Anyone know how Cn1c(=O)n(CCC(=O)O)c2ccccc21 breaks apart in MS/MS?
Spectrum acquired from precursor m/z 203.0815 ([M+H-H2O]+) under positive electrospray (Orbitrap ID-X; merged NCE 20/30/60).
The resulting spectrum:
{161.0709, 999}; {133.0759, 306}; {92.0493, 270}; {203.0814, 111}; {65.0383, 79}; {55.0176, 56}; {149.0709, 45}; {118.0523, 21}.
